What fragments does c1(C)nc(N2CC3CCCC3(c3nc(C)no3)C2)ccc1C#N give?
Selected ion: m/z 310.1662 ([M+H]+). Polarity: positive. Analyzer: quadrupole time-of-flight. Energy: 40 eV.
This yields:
77.039 208 C6H5+
79.055 139 C6H7+
81.070 455 C6H9+
91.055 217 C7H7+
93.071 387 C7H9+
117.046 240 C7H5N2+
134.072 329 C7H8N3+
146.072 974 C8H8N3+
160.088 127 C9H10N3+
184.088 112 C11H10N3+
224.119 118 C14H14N3+
226.135 1000 C14H16N3+
Collision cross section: 176.5
